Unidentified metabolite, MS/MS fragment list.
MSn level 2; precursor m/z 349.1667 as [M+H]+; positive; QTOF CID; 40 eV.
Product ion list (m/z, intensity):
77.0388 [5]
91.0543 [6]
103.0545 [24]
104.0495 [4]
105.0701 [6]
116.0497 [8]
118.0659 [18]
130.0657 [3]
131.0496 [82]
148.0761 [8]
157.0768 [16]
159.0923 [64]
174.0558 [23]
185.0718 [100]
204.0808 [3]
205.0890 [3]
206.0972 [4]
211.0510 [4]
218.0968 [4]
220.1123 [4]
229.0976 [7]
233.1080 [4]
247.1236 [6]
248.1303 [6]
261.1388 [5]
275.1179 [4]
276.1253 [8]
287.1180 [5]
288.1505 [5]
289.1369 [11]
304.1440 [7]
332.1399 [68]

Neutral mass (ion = [M+H]+): 349.1667 - 1.0073 = 348.1594 Da.
10 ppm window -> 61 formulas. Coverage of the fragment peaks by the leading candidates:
C17H21FN4O3 -1.0 ppm, 92%
C11H22FN8O2P +2.0 ppm, 96%
C20H20N4O2 +2.3 ppm, 98%
Fragment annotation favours C20H20N4O2, with a +2.3 ppm error and RDBE of 13.
Sub-formulas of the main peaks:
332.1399 C20H18N3O2+, loss of ammonia (H3N)
185.0718 C11H9N2O+, loss of C9H12N2O
174.0558 C10H8NO2+, loss of C10H13N3
159.0923 C10H11N2+, loss of C10H10N2O2
131.0496 C9H7O+, loss of C11H14N4O
118.0659 C8H8N+, loss of C12H13N3O2
103.0545 C8H7+, loss of C12H14N4O2
Here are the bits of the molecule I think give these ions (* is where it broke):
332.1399 *C(=O)c1cccc(CCNC(=O)c2cnc(C)n2-c2ccccc2)c1
185.0718 *C(=O)c1cnc(C)n1-c1ccccc1
174.0558 *C(=O)NCCc1cccc(C(*)=O)c1
159.0923 *c1cnc(C)n1-c1ccccc1
Answer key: N-[2-(3-carbamoylphenyl)ethyl]-2-methyl-1-phenyl-1H-imidazole-5-carboxamide (C20H20N4O2); SMILES Cc1ncc(C(=O)NCCc2cccc(C(N)=O)c2)n1-c1ccccc1
